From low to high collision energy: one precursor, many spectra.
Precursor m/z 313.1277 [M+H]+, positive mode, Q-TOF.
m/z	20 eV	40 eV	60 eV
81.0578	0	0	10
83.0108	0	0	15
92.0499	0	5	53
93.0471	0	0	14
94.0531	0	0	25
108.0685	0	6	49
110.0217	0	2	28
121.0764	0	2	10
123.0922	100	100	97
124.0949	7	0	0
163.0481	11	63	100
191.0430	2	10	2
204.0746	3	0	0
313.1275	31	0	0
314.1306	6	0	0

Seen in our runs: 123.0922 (C7H11N2+) tops the low-energy scan, 163.0481 (C6H6F3N2+) tops the high-energy scan.
Based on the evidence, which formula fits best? C14H15F3N4O. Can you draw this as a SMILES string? Cc1cccc(N(C)C(=O)Cc2ccn(CC(F)(F)F)n2)n1. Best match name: N-methyl-N-(6-methylpyridin-2-yl)-2-[1-(2,2,2-trifluoroethyl)-1H-pyrazol-3-yl]acetamide.
